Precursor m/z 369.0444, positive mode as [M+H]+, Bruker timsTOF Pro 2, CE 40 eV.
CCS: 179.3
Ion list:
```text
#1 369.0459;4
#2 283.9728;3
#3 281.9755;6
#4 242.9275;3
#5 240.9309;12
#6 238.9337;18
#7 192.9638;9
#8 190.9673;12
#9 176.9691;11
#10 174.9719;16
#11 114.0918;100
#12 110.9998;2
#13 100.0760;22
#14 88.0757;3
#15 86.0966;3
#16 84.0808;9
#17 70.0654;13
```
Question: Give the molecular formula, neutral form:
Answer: C13H18Cl2N2O4S
Question: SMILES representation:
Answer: COc1cc(Cl)c(S(=O)(=O)NCCN2CCOCC2)cc1Cl
